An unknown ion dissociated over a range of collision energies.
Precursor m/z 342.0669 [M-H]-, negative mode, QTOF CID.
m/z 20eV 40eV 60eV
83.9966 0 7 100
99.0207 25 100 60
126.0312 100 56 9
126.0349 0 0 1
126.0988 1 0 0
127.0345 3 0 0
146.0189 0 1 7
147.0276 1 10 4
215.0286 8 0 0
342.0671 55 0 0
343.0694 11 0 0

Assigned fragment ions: 126.0312 C4H4N3O2-. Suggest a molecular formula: C15H13N5O3S. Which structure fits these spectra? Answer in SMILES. Cn1ncc([N+](=O)[O-])c1C(=O)Nc1nc(Cc2ccccc2)cs1.
